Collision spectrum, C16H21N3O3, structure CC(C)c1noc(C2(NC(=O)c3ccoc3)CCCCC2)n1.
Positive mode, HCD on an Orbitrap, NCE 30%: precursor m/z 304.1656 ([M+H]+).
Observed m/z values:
strong (>30%): 95.0125 193.1334 192.1018
medium (5-30%): 112.0390 81.0696 109.0645
